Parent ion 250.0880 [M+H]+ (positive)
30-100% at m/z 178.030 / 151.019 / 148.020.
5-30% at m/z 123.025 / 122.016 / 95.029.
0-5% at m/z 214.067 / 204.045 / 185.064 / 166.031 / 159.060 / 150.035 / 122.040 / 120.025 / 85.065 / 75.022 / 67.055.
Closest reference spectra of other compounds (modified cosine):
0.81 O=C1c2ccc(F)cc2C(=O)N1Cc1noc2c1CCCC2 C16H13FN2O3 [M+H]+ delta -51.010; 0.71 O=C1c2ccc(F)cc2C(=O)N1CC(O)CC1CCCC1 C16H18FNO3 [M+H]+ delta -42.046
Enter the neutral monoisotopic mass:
249.0801
Formula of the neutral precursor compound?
C13H12FNO3
Fragment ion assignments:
178.030 C9H5FNO2+, 151.019 C8H4FO2+, 148.020 C8H3FNO+
Write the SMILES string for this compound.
O=C1c2ccc(F)cc2C(=O)N1CC1CCOC1
Which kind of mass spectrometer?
Bruker timsTOF Pro 2
CE:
40 eV
CCS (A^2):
147.9
